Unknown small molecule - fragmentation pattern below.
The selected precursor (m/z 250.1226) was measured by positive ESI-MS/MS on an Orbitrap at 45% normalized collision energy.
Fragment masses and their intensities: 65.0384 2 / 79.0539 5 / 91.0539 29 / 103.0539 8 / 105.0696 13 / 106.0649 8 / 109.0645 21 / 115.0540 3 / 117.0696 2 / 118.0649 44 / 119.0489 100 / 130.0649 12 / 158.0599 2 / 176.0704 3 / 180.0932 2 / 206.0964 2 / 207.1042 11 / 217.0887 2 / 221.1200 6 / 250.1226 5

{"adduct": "[M+H]+", "formula": "C17H15NO", "smiles": "c1cc(C)ccc1-c1cc(-c2ccc(C)cc2)on1", "name": "3,5-bis(4-methylphenyl)isoxazole"}
